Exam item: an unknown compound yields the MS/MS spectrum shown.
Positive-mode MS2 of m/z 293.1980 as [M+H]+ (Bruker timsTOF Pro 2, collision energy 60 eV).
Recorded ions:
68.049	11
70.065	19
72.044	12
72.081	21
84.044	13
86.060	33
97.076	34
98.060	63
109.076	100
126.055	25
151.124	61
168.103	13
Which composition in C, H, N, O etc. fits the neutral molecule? C15H24N4O2. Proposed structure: C(C(C)CNC(=O)C1CCC(=O)NC1)n1nc(C)cc1C.
